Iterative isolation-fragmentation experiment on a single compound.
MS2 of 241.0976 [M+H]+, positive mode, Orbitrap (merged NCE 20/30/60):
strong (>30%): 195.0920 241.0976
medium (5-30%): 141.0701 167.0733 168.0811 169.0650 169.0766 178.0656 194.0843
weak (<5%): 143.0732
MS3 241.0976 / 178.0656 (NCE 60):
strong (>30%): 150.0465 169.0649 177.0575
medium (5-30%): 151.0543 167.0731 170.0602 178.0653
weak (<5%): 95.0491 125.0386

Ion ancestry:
C14H13N2O2+, minus CH5NO2 gives C13H8N+
1. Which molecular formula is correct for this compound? C14H12N2O2
2. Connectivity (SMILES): c1(C=Cc2ccc(N)cc2)cccc(C(=O)O)n1
